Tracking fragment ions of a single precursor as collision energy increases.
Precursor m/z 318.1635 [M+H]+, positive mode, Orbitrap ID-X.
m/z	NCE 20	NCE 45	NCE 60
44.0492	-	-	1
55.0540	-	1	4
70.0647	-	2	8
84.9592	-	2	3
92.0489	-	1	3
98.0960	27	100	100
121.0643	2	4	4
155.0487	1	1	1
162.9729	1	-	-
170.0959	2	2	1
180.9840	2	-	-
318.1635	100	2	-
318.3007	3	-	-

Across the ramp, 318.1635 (C17H24N3OS+) is the base peak at the low end and 98.0960 (C6H12N+) at the high end.
fragments	98.0960 C6H12N+
formula	C17H23N3OS
smiles	N#Cc1c(NC(=O)CN2CCCCC2)sc2c1CCCCC2
